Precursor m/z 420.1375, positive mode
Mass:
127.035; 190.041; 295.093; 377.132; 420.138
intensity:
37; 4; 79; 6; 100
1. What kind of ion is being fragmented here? [M+H]+
2. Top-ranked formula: C20H19F2N3O5
3. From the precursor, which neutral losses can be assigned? CHNO (isocyanic acid) to 377.132
4. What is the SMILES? CC1CCOC2Cn3cc(C(=O)NCc4ccc(F)cc4F)c(=O)c(O)c3C(=O)N12
5. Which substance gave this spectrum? Dolutegravir
6. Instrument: Orbitrap ID-X
7. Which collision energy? NCE 20%
